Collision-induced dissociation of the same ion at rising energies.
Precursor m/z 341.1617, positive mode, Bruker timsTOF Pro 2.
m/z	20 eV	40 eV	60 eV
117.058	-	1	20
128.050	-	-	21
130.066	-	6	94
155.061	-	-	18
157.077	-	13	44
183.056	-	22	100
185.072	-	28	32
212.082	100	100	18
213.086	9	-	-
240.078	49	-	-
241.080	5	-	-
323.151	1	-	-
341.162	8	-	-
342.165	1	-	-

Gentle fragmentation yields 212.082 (C12H10N3O+) as the main ion, while stronger fragmentation makes 183.056 (C11H7N2O+) the main ion.
Which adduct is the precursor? [M+H]+
Which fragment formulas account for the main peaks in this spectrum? 240.078 C13H10N3O2+; 212.082 C12H10N3O+; 185.072 C11H9N2O+; 183.056 C11H7N2O+; 157.077 C10H9N2+; 155.061 C10H7N2+; 128.050 C9H6N+
Provide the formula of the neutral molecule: C18H20N4O3
Write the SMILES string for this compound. O=C(CN1Cc2c(cnn2-c2ccccc2)C1=O)NC1CC(CO)C1
Which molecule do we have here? 2-{4-oxo-1-phenyl-1H,4H,5H,6H-pyrrolo[3,4-c]pyrazol-5-yl}-N-[(1s,3s)-3-(hydroxymethyl)cyclobutyl]acetamide
